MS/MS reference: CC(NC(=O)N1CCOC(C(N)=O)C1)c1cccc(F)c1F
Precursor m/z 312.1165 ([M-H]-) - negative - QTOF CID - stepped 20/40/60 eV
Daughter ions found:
strong (>30%): 129.067
medium (5-30%): 74.025 86.025 111.057 312.117
weak (<5%): 72.009 95.025 130.051 162.036 225.085
Ion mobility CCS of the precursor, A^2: 168.6
